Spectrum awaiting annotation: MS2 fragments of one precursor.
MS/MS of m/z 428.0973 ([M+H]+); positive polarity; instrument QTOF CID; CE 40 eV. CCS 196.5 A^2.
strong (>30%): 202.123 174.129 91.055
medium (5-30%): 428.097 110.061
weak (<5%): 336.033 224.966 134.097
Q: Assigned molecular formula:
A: C21H22BrN3O2
Q: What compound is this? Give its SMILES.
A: O=C1CN(C(=O)C2CCCN(Cc3ccccc3)C2)c2ccc(Br)cc2N1
